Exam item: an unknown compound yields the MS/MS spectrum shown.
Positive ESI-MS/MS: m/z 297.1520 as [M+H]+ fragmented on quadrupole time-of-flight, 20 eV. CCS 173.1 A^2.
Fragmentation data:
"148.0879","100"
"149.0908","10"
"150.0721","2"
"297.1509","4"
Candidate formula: C17H17FN4. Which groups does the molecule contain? aniline nitrogen, benzene ring, pyridine, pyrazole, aryl fluoride. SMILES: c1c(F)ccc2c1N(Cc1cnc3[nH]nc(C)c3c1)CCC2. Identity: 7-fluoro-1-({3-methyl-1H-pyrazolo[3,4-b]pyridin-5-yl}methyl)-1,2,3,4-tetrahydroquinoline.
